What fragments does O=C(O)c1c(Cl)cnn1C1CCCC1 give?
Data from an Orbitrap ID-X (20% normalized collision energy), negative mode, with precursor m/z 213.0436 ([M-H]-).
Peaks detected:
100.991:1.00 [C3H2ClN2-]  142.043:0.05  169.053:0.32 [C8H10ClN2-].
